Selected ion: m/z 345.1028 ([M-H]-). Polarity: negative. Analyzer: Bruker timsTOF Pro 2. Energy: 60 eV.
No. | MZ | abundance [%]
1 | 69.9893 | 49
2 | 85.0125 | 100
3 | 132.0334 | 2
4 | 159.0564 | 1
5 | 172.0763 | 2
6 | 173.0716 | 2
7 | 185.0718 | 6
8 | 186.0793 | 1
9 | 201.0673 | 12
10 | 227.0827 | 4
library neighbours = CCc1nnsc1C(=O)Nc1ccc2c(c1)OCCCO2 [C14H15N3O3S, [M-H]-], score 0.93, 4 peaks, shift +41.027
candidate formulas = C16H18N4O3S (+0.3 ppm), C10H21Cl2FN6O2 (+4.0 ppm), C15H22O7S (+4.2 ppm), C22H19O2P (-6.3 ppm), C12H19F4N2O3P (+9.1 ppm); 87 CHNOPSFCl formulas within 10 ppm
formula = C16H18N4O3S
smiles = CCc1nnsc1C(=O)Nc1ccc(N2CCCC2=O)c(OC)c1
name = 4-ethyl-N-[3-methoxy-4-(2-oxopyrrolidin-1-yl)phenyl]-1,2,3-thiadiazole-5-carboxamide
